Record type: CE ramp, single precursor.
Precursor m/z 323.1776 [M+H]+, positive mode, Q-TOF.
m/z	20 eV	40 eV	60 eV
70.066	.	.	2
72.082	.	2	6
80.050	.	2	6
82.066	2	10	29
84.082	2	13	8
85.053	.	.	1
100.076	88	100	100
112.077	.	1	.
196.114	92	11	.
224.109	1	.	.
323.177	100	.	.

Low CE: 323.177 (C17H24FN2O3+) most intense. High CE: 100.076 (C5H10NO+) most intense.
Neutral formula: C17H23FN2O3
Compound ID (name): (2R,3S)-3-[4-(4-fluorophenoxy)piperidine-1-carbonyl]-2-methylmorpholine
Suggested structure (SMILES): CC1OCCNC1C(=O)N1CCC(Oc2ccc(F)cc2)CC1
